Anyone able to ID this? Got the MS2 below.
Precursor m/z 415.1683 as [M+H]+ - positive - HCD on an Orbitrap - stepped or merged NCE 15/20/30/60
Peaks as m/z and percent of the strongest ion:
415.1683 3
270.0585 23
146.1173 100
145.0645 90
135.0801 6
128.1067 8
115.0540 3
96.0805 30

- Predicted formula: C22H26N2O4S
- Resolved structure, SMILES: O(C)CC1(O)CCN(C(=O)c2ccsc2NC(=O)c2ccc3c(c2)CCC3)CC1
